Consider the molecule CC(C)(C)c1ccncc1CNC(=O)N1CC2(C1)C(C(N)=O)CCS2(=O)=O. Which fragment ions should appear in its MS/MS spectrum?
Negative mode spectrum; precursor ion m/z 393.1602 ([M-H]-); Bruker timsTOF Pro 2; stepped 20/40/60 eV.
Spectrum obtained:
strong (>30%): 203.0495
medium (5-30%): 139.0870 90.9859 [C2H3O2S-]
weak (<5%): 82.0292 [C4H4NO-] 122.0637 393.1644 [C18H25N4O4S-] 329.2033 [C18H25N4O2-]
